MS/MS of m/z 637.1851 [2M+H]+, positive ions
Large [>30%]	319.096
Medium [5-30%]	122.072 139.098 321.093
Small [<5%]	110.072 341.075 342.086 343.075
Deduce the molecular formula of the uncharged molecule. C15H15ClN4O2. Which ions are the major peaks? 319.096 C15H16ClN4O2+, 139.098 C6H11N4+, 122.072 C6H8N3+. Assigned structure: O=C(NCc1nnc2n1CCC2)C1Cc2cc(Cl)ccc2O1. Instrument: Bruker timsTOF Pro 2. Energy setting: stepped 20/40/60 eV. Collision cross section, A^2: 232.4.
